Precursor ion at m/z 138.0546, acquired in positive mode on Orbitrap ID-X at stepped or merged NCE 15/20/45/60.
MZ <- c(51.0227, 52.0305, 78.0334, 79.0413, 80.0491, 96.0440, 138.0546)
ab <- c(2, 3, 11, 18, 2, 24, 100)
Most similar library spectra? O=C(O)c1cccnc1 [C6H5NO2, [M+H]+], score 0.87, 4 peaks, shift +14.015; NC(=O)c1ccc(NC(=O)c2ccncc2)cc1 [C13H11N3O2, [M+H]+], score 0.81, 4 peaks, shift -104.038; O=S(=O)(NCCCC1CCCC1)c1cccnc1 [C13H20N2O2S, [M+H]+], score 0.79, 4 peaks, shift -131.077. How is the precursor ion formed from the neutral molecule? [M+H]+. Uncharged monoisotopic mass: 137.0477. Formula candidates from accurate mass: C7H7NO2 (-2.6 ppm). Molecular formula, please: C7H7NO2. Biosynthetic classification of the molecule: Alkaloids / Nicotinic acid alkaloids / Pyridine alkaloids. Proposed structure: COC(=O)c1cccnc1. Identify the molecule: Methyl nicotinate. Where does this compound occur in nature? Annona muricata.
